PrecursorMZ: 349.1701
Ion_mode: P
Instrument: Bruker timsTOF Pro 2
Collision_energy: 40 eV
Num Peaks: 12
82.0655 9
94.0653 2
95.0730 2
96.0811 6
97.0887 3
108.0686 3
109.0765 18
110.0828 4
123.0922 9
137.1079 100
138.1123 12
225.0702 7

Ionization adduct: [M+H]+
Neutral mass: 348.1620
Annotation, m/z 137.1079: C8H13N2+
Which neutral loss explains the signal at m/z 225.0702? C7H12N2
Suggest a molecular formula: C17H24N4O2S
In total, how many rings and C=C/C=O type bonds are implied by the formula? 8
Substructure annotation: aniline nitrogen; sulfonamide; benzene ring; pyrazole
2D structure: CCn1nc(C)c(CN2CCc3cc(S(=O)(=O)NC)ccc32)c1C
Which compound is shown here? 1-[(1-ethyl-3,5-dimethyl-1H-pyrazol-4-yl)methyl]-N-methyl-2,3-dihydro-1H-indole-5-sulfonamide
